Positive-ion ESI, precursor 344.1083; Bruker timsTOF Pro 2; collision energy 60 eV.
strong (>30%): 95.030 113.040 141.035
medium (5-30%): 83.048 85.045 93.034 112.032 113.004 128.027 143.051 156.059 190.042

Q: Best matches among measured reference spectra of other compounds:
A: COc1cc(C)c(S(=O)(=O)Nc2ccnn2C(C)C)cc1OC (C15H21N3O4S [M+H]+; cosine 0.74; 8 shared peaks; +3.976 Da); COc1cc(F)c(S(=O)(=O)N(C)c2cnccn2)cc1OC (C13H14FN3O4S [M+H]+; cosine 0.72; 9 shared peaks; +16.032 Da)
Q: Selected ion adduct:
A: [M+H]+
Q: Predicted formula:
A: C14H18FN3O4S
Q: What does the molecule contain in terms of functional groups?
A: methoxy; sulfonamide; benzene ring; pyrazole; aryl fluoride
Q: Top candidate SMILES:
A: COc1cc(F)c(S(=O)(=O)Nc2ccnn2C(C)C)cc1OC
